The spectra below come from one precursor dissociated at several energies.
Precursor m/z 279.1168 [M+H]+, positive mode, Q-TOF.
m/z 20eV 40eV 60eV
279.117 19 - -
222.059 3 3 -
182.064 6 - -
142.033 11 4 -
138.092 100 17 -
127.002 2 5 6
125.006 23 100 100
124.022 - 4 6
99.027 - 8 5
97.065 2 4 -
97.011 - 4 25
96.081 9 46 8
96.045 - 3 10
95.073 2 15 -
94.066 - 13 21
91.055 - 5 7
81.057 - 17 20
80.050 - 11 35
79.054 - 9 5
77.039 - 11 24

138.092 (C8H12NO+) rules the low-energy spectrum, and 125.006 (C6H5OS+) rules the high-energy one.
Fragments: 142.033 C6H8NOS+; 138.092 C8H12NO+; 125.006 C6H5OS+; 97.011 C5H5S+; 96.081 C6H10N+; 96.045 C5H6NO+; 95.073 C6H9N+; 94.066 C6H8N+
Formula: C14H18N2O2S
Smiles: CCC(NC(=O)c1ccc(C)s1)c1c(C)noc1C
